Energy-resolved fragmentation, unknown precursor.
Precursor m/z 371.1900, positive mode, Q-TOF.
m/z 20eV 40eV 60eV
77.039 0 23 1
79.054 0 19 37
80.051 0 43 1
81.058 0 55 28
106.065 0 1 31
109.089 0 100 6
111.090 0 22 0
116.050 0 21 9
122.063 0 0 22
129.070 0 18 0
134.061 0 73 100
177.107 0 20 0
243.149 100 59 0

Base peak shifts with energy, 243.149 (C15H19N2O+) first, then 134.061 (C8H8NO+) at the top of the ramp.
Adduct	[M+H]+
Fragments	243.149 C15H19N2O+; 134.061 C8H8NO+; 129.070 C10H9+; 116.050 C8H6N+; 109.089 C7H11N+; 106.065 C7H8N+; 81.058 C5H7N+; 80.051 C5H6N+
Formula	C20H26N4OS
Smiles	CN(Cc1nccs1)C1CC12CCN(Cc1cccc(C(N)=O)c1)CC2
Name	3-[(1-{methyl[(1,3-thiazol-2-yl)methyl]amino}-6-azaspiro[2.5]octan-6-yl)methyl]benzamide
